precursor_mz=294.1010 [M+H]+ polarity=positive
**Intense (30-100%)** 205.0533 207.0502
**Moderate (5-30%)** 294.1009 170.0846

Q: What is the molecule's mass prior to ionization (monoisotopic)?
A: 293.0931
Q: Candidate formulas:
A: C7H15F4N5OS (+1.3 ppm), C14H16ClN3O2 (+2.1 ppm), C8H16F4N3O2P (+7.2 ppm), C7H13ClFN9O (+7.4 ppm); 39 CHNOPSFCl formulas within 10 ppm
Q: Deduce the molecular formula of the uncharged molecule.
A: C14H16ClN3O2
Q: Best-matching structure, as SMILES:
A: COCC(=O)NC(c1ccc(Cl)cc1)c1nccn1C
Q: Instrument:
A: Bruker timsTOF Pro 2
Q: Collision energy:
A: 20 eV
Q: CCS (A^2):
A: 167.3
